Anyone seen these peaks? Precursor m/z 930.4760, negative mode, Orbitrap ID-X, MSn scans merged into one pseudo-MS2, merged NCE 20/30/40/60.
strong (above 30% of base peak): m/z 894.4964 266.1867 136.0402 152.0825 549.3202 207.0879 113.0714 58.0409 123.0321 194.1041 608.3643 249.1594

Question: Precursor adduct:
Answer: [M+Cl]-
Question: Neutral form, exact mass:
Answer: 895.5068
Question: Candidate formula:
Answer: C47H65N11O7
Question: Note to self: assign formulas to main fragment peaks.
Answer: 894.4964 C47H64N11O7-, 58.0409 CH4N3-
Question: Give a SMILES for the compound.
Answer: CC(=O)NC(Cc1ccccc1)C(=O)NC1CCCNC(=O)C(CCCN=C(N)N)NC(=O)C(Cc2c[nH]c3ccccc23)NC(=O)C(CC2CCCCC2)NC(=O)C2CCCN2C1=O
Question: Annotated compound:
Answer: PMX-53
